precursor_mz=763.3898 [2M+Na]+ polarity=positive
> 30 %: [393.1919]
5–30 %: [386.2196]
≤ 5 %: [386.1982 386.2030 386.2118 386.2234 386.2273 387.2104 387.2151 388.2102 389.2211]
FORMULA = C20H26N4O3
INSTRUMENT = Bruker timsTOF Pro 2
COLLISION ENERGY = 20 eV
CCS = 271.0
